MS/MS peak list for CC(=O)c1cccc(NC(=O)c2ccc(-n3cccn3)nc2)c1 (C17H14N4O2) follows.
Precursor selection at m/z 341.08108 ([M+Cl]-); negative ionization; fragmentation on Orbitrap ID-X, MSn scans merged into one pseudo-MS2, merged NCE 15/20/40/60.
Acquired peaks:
Dominant:
67.03011 [C3H3N2-] 144.05674 [C8H6N3-] 305.10432 [C17H13N4O2-]
Intermediate:
41.99837 [CNO-] 117.04586 160.04038 [C9H6NO2-]
Minor:
41.00312 [C2HO-] 92.05060 [C6H6N-]
